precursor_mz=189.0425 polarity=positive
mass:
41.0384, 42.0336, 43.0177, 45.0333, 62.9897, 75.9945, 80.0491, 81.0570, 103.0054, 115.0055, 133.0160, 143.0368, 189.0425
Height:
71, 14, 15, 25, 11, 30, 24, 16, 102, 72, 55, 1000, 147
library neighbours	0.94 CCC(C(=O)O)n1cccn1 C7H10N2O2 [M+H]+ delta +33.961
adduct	[M+H]+
formula	C7H9ClN2O2
fragments	143.0368 C6H8ClN2+, 115.0055 C4H4ClN2+, 103.0054 C3H4ClN2+
neutral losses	CH2O2 (formic acid (or H2O + CO)) to 143.0368
rdbe	4
smiles	n1cc(Cl)cn1C(CC)C(=O)O
instrument	Orbitrap ID-X
collision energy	NCE 20/30/60 merged
